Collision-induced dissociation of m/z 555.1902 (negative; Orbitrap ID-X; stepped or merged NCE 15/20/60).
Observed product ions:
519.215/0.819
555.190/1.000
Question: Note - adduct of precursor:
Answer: [M+Cl]-
Question: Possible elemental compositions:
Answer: C28H38FO4PS (-0.9 ppm), C22H37F5N2O2S2 (-1.7 ppm), C23H33N6O6P (+1.7 ppm), C22H35ClF2N6O2S (+1.8 ppm), C28H37ClO7 (-3.8 ppm); 171 CHNOPSFCl formulas within 5 ppm
Question: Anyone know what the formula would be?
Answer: C28H37ClO7
Question: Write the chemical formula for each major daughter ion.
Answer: 519.215 C28H36ClO7-
Question: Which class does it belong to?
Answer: Steroids and steroid derivatives / Pregnane steroids
Question: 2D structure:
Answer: C1(OC(=O)CC)(C(=O)COC(=O)CC)C(C)CC2C3CCC4=CC(=O)C=CC4(C)C3(Cl)C(O)CC21C
Question: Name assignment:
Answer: Beclomethasone dipropionate
